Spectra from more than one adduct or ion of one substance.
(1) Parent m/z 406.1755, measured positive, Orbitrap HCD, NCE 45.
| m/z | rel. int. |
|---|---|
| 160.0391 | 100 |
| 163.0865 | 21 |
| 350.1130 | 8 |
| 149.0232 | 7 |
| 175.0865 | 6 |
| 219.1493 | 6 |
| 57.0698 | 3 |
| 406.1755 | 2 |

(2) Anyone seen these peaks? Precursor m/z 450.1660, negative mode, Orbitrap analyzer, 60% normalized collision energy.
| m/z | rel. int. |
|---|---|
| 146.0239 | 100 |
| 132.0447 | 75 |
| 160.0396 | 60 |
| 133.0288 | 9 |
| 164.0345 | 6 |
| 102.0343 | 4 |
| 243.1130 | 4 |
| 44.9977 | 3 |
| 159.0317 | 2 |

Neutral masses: 405.1682 from 406.1755 as [M+H]+, 405.1678 from 450.1660 as [M+HCOO]-.
formula: C23H23N3O4
fragments: from the [M+HCOO]- precursor, 160.0396 C9H6NO2-; 146.0239 C8H4NO2-; 133.0288 C8H5O2-; 132.0447 C8H6NO-; 102.0343 C7H4N-
smiles: CC(C)CN1C(=O)CCc2cc(NC(=O)CN3C(=O)c4ccccc4C3=O)ccc21
